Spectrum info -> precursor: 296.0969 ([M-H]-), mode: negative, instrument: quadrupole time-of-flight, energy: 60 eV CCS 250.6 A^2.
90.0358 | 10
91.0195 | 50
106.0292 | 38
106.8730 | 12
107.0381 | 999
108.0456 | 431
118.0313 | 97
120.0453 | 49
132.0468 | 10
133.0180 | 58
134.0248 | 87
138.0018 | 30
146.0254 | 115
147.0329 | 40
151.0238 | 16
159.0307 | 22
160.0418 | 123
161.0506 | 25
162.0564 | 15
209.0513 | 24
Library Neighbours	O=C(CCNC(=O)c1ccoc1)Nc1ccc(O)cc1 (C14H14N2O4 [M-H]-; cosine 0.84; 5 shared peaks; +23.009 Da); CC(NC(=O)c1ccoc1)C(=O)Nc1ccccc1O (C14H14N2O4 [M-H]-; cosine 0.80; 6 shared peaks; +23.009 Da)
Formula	C14H19NO4S
Fragments	160.0418 C9H6NO2-, 108.0456 C6H6NO-, 107.0381 C6H5NO-
Smiles	CSC(C)C(=O)Nc1cc(C(=O)O)ccc1OC(C)C
